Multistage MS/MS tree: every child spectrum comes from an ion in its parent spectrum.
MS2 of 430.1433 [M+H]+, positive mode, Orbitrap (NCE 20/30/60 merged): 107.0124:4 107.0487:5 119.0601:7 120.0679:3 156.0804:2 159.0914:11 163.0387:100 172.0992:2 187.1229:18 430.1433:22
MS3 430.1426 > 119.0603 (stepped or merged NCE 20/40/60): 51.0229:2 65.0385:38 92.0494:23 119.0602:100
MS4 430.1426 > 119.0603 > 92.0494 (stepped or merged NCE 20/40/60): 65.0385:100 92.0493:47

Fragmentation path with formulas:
C21H24N3O5S+ -(C14H17NO5S)-> C7H7N2+ -(CHN)-> C6H6N+
Formula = C21H23N3O5S
Smiles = CN1c2ccccc2N(C2CCN(C(=O)c3cccc4c3OCCO4)CC2)S1(=O)=O
